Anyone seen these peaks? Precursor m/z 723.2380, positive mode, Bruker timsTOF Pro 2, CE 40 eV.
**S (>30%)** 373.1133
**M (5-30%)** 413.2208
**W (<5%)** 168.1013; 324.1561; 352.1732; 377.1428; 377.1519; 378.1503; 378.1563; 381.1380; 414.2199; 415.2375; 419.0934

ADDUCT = [2M+Na]+
FORMULA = C18H17F3N2O2
NAME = 2-[2-oxo-5-(trifluoromethyl)-1,2-dihydropyridin-1-yl]-N-(1,2,3,4-tetrahydronaphthalen-1-yl)acetamide
SMILES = O=C(Cn1cc(C(F)(F)F)ccc1=O)NC1CCCc2ccccc21
